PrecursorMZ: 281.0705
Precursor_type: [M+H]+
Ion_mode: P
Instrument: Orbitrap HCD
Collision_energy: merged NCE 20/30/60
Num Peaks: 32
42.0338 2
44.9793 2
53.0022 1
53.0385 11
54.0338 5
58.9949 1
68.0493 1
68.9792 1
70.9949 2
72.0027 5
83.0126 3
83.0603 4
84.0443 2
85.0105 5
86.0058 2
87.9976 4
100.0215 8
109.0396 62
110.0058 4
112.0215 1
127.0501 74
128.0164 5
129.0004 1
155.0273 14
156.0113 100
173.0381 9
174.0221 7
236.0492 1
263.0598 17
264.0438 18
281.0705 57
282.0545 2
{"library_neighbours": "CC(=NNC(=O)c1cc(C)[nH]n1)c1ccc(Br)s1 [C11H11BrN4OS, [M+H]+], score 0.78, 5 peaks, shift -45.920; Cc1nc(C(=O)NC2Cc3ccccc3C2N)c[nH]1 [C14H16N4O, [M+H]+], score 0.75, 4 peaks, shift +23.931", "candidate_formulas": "C11H12N4O3S (+0.8 ppm), C9H14F2N4S2 (+1.5 ppm), C6H15F3N4OS2 (-2.6 ppm), C8H10F2N4O5 (+4.6 ppm); 20 CHNOPSFCl formulas within 5 ppm", "formula": "C11H12N4O3S", "fragments": "264.0438 C11H10N3O3S+; 263.0598 C11H11N4O2S+; 156.0113 C6H6NO2S+; 155.0273 C6H7N2OS+; 109.0396 C5H5N2O+", "neutral_losses": "H3N (ammonia) to 264.0438; H2O (water) to 263.0598", "smiles": "Cc1cc(C(=O)NCc2nc(C)c(C(=O)O)s2)n[nH]1"}
